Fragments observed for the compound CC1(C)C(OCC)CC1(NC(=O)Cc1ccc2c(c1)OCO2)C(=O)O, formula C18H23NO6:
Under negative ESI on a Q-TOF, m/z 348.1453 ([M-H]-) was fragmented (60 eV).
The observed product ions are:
{(86.025, 811) (C3H4NO2-)|(94.066, 571) (C6H8N-)|(107.037, 685) (C6H5NO-)|(122.061, 999) (C7H8NO-)|(132.021, 404) (C8H4O2-)|(133.029, 298) (C8H5O2-)|(140.071, 560) (C7H10NO2-)|(186.113, 873) (C9H16NO3-)}
CCS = 190.1
